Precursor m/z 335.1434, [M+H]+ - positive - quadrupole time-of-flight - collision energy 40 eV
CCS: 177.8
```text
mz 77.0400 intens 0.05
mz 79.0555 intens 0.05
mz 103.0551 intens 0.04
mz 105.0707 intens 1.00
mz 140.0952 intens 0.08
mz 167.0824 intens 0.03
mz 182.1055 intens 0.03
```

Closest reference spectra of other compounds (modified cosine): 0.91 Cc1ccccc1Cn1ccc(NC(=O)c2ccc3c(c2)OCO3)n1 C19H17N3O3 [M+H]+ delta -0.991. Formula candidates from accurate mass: C17H22N2O3S (+3.0 ppm), C15H24FO5P (+4.7 ppm), C18H15FN6 (+5.7 ppm), C14H18N6O4 (-8.5 ppm); 62 CHNOPSFCl formulas within 10 ppm. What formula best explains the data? C17H22N2O3S. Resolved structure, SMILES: Cc1ccc(CS(=O)CC(=O)Nc2cc(C(C)(C)C)no2)cc1.
